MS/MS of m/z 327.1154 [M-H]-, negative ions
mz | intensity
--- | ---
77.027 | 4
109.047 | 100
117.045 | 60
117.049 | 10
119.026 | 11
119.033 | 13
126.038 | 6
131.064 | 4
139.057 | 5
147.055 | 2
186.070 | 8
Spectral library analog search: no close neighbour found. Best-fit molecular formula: C18H17FN2O3. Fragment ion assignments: 119.033 C8H4F-, 109.047 C7H6F-, 77.027 C5H3N-. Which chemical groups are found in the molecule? carboxylic acid; amide; benzene ring; pyridine; aryl fluoride. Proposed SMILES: O=C(O)c1cc(C(=O)N(Cc2ccccc2F)C2CCC2)ccn1. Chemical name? 4-{cyclobutyl[(2-fluorophenyl)methyl]carbamoyl}pyridine-2-carboxylic acid. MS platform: Bruker timsTOF Pro 2. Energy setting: 60 eV. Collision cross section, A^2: 185.4.
